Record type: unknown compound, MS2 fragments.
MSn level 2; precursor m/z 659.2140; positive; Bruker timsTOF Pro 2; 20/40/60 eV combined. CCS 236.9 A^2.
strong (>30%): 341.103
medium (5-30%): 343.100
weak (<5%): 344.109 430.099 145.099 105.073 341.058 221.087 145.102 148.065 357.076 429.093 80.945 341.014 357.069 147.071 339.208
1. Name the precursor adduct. [2M+Na]+
2. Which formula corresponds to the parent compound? C17H19ClN2O2
3. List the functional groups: amide, benzene ring, aryl chloride
4. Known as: 2-(5-chloro-3-methyl-1,2-oxazol-4-yl)-N-[cyclopropyl(2-methylphenyl)methyl]acetamide
5. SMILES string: Cc1ccccc1C(NC(=O)Cc1c(C)noc1Cl)C1CC1
